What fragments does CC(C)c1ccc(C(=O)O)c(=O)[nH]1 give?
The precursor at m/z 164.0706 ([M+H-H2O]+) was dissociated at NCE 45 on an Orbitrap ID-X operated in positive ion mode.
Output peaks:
high (above 30% of base peak): 81.069 91.054 93.057 121.052. mid (5-30%): 43.018 79.054 93.069 94.028 95.049 108.080 136.039 136.076.
